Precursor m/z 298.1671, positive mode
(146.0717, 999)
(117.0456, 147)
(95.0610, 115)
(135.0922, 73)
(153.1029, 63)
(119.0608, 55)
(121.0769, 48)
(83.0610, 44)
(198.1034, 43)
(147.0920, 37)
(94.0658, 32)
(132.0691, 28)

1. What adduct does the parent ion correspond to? [M+H]+
2. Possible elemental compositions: C13H20FN5O2 (-0.9 ppm), C14H24N3O2P (-2.7 ppm), C16H19N5O (+2.9 ppm), C15H24ClN3O (-3.3 ppm), C16H27NS2 (+4.5 ppm); 19 CHNOPSFCl formulas within 10 ppm
3. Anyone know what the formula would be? C16H19N5O
4. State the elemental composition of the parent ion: C16H20N5O+
5. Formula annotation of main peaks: 153.1029 C8H13N2O+; 146.0717 C8H8N3+; 135.0922 C8H11N2+; 117.0456 C7H5N2+; 95.0610 C5H7N2+
6. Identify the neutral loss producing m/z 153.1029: C8H7N3
7. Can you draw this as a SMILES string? Cc1ccc(N2CC(CO)C(c3cnn(C)c3)C2)nc1C#N
8. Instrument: Bruker timsTOF Pro 2
9. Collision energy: 40 eV
